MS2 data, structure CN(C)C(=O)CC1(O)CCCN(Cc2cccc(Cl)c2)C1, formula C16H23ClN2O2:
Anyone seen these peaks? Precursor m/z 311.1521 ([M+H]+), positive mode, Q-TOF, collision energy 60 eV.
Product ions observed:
89.0397 ... 0.10
90.0471 ... 0.03
99.0007 ... 0.07
125.0158 ... 1.00
